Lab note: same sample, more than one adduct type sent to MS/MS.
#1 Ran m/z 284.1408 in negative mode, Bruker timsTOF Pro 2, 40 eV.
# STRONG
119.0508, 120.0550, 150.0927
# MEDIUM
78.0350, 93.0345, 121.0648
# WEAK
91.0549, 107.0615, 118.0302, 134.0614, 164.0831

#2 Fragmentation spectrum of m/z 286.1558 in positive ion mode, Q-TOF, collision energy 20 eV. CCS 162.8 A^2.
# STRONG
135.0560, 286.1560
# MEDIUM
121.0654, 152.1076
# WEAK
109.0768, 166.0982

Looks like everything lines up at 285.1481 from 284.1408 as [M-H]-, 285.1485 from 286.1558 as [M+H]+ neutral.
{"formula": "C16H19N3O2", "fragments": "from the [M-H]- precursor, 150.0927 C9H12NO-; 120.0550 C6H6N3-; 119.0508 C8H7O-; 93.0345 C6H5O-; 78.0350 C5H4N-", "smiles": "CC(c1cccc(O)c1)N(C)C(=O)NCc1cccnc1"}
